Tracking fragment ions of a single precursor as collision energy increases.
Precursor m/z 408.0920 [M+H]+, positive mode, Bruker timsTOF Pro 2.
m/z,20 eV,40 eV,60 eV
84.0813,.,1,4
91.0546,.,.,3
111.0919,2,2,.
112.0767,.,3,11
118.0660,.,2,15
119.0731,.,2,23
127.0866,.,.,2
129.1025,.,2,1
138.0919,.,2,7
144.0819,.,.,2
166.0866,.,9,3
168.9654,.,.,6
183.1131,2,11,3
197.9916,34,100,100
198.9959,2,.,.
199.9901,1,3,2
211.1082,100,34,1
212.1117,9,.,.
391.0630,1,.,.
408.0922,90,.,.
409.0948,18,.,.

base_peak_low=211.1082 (C10H15N2O3+); base_peak_high=197.9916 (C8H9BrN+)
1. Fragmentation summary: 211.1082 C10H15N2O3+, 197.9916 C8H9BrN+, 183.1131 C9H15N2O2+, 119.0731 C8H9N+, 118.0660 C8H8N+, 112.0767 C6H10NO+
2. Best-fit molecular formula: C18H22BrN3O3
3. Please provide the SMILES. Cc1cc(N2CC(C(=O)N3CCC(C(N)=O)CC3)CC2=O)ccc1Br
